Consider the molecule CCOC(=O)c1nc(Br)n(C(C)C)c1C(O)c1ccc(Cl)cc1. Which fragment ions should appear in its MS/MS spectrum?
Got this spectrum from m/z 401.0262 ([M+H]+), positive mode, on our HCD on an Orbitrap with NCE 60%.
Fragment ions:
over 30%: m/z 155.060; 164.026; 189.021; 190.029; 277.969 [C11H7BrN2O2+]; 312.938 [C11H7BrClN2O2+]
5 to 30%: m/z 105.929; 137.015; 162.011; 163.018; 171.055; 231.963; 233.979; 260.966; 261.973; 268.947 [C10H7BrClN2+]
up to 5%: m/z 128.049; 157.040; 232.971; 266.932 [C10H5BrClN2+]
